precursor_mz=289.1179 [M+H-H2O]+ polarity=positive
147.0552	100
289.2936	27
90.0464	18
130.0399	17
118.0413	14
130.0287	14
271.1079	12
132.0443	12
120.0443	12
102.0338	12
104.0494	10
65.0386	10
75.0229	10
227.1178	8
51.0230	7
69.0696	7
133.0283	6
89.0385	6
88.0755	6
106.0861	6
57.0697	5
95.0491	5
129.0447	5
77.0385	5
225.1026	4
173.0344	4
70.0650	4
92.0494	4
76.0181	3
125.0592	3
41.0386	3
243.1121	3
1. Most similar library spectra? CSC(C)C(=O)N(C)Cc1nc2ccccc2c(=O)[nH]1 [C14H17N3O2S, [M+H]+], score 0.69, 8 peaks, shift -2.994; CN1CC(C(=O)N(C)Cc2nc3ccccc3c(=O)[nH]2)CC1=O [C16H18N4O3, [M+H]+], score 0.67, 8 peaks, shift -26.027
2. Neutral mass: 306.1216
3. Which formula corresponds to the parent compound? C15H18N2O5
4. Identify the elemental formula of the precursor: C15H17N2O4+
5. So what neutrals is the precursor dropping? H2O (water) to 271.1079
6. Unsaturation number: 8
7. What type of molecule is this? Benzene and substituted derivatives / Benzoic acids and derivatives
8. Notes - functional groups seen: carboxylic acid, amide, benzene ring
9. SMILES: c1(C(=O)O)ccccc1C=NNC(=O)CCCCCC(=O)O
10. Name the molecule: IDE1
11. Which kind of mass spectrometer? Orbitrap ID-X, MSn scans merged into one pseudo-MS2
12. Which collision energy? NCE 20/40/45/60 merged
